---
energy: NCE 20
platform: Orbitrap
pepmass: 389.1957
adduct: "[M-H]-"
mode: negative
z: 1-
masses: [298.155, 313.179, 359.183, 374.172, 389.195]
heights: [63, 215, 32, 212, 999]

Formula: C22H30O6
Neutral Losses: CH3 (a methyl radical) to 374.172
Class: Prenol lipids / Terpene lactones
Np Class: Terpenoids / Diterpenoids
Smiles: COc1c(C(C)C)c(O)c(O)c2c1C(OC)C1OC(=O)C23CCCC(C)(C)C13
Name: 11,12-Dihydroxy-7,14-dimethoxy-8,11,13-abietatrien-20,6-olide
Reported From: Salvia rosmarinus, Salvia officinalis
